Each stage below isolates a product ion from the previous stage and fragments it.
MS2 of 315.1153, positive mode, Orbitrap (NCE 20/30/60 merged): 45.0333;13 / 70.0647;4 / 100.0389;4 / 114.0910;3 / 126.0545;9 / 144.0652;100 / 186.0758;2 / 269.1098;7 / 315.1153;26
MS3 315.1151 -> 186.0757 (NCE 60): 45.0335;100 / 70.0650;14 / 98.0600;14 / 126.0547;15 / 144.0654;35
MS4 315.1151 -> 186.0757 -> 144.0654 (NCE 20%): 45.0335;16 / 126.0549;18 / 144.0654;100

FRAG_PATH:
C14H17F2N2O4+ -(C6H5F2N)-> C8H12NO4+ -(C2H2O)-> C6H10NO3+
Adduct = [M+H]+
Formula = C14H16F2N2O4
Smiles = O=C(CC(C(=O)O)N1CCOCC1)Nc1ccc(F)cc1F
